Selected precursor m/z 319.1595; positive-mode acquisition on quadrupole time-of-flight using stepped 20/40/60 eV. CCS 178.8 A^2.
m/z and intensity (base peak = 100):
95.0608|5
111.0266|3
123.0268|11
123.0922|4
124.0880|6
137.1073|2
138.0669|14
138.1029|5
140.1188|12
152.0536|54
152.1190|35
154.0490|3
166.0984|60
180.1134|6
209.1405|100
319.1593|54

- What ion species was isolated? [M+H]+
- Candidate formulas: C11H25F2N2O4P (+0.7 ppm), C16H22N4OS (+2.5 ppm), C14H24FN2O3P (+4.3 ppm); 33 CHNOPSFCl formulas within 10 ppm
- Elemental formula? C16H22N4OS
- Formula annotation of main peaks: 209.1405 C10H17N4O+, 166.0984 C8H12N3O+, 152.1190 C8H14N3+, 152.0536 C8H10NS+, 138.0669 C6H8N3O+
- What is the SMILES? CCn1nc(C)c(NC(=O)CN2CCc3sccc3C2)c1C
